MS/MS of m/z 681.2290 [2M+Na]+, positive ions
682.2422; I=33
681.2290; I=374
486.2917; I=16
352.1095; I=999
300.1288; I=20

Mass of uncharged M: 329.1198
Formula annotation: C17H19N3O2S
Instrument: Bruker timsTOF Pro 2
Collision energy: 20 eV
Collision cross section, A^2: 257.3
